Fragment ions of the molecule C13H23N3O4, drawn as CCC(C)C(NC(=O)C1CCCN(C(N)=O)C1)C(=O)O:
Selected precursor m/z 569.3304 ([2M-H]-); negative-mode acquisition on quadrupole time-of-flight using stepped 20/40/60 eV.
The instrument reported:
130.0874/7 (C6H12NO2-)
197.1658/11 (C11H21N2O-)
241.1561/89 (C12H21N2O3-)
284.1620/100 (C13H22N3O4-)
